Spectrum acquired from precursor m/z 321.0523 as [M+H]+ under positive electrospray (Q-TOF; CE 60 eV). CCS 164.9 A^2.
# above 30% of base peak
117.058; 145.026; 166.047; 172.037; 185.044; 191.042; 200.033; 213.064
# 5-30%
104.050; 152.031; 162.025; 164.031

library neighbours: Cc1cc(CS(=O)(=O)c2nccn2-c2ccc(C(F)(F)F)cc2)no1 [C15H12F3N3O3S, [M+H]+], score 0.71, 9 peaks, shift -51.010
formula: C12H11F3N2O3S
groups: sulfone; alcohol; benzene ring; imidazole; trifluoromethyl
smiles: c1cc(-n2ccnc2S(=O)(=O)CCO)ccc1C(F)(F)F
